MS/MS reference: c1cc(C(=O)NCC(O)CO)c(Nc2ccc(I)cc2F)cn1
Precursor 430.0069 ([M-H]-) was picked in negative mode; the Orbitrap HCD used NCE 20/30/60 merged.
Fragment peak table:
M/Z = 430.0052, 409.9990, 356.9524, 349.9787, 335.9623, 334.9544, 312.9632, 292.9581, 137.0352, 126.9046, 93.0453
Rel. Int. = 37, 16, 3, 3, 6, 2, 10, 3, 9, 100, 4
